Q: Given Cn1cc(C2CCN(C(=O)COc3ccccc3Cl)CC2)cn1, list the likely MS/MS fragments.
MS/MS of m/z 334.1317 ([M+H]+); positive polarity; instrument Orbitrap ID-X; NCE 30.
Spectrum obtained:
Mass,Intensity,Ion
84.081,89,C5H10N+
99.068,19,C5H9NO+
109.076,83,C6H9N2+
121.076,22,C7H9N2+
122.084,36,C7H10N2+
135.092,43,C8H11N2+
141.010,32,C7H6ClO+
148.099,27,C9H12N2+
151.086,47,
164.094,33,
164.118,100,C9H14N3+
166.134,92,C9H16N3+
178.134,28,C10H16N3+
192.113,58,C10H14N3O+
207.137,25,C11H17N3O+
334.131,79,C17H21ClN3O2+
